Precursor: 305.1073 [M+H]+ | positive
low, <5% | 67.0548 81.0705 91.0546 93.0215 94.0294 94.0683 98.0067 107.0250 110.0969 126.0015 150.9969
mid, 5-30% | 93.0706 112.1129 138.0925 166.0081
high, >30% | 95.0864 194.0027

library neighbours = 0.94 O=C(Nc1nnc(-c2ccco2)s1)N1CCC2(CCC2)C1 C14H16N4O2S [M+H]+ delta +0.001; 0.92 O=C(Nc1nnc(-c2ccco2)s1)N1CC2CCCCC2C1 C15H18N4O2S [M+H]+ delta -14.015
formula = C14H16N4O2S
smiles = O=C(Nc1nnc(-c2ccco2)s1)N1CC2CCCC2C1
instrument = Bruker timsTOF Pro 2
collision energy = 40 eV
ccs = 171.2
